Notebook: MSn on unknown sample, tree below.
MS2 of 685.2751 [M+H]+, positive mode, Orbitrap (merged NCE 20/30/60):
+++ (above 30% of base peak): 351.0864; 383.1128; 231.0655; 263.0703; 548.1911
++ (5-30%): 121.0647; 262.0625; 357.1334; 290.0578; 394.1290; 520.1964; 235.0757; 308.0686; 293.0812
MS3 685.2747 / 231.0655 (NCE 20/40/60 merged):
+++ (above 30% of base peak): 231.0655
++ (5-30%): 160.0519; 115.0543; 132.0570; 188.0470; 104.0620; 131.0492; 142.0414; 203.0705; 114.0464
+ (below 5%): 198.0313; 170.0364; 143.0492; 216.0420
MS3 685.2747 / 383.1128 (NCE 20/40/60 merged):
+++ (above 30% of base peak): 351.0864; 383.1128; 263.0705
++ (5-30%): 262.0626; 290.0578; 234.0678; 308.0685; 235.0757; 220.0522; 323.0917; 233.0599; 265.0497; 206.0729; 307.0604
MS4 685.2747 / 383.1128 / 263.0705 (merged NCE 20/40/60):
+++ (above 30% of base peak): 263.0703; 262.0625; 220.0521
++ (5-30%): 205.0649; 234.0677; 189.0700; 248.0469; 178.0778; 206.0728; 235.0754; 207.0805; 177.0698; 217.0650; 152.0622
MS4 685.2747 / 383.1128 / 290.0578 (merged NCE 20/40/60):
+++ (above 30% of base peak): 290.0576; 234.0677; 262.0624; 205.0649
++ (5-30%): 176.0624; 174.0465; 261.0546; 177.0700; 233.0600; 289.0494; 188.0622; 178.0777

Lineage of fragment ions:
C38H41N2O10+, minus C25H30N2O6 gives C13H11O4+
C38H41N2O10+, minus C17H22N2O3 gives C21H19O7+, minus C4H8O4 gives C17H11O3+
C38H41N2O10+, minus C17H22N2O3 gives C21H19O7+, minus C3H9O3 gives C18H10O4+
{"formula": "C38H40N2O10", "class": "Lignans, neolignans and related compounds > Aryltetralin lignans", "name": "C38H40N2O10", "smiles": "COc1cc(C2c3c(cc(OC)c(O)c3OC)C=C(C(=O)NCCc3ccc(O)cc3)C2C(=O)NCCc2ccc(O)cc2)cc(OC)c1O"}
